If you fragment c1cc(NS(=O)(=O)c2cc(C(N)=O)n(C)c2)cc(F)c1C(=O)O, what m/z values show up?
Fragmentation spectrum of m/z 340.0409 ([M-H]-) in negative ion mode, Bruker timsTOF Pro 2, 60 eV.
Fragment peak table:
(78.0333 4) (79.0412 5) (80.0502 4) (88.0185 56) (89.0263 100) (95.0361 9) (105.0461 6) (109.0326 58) (110.0404 23) (122.0480 7) (123.0568 11) (134.0407 3) (135.0361 7) (144.0123 6) (154.0529 14) (173.0509 11)
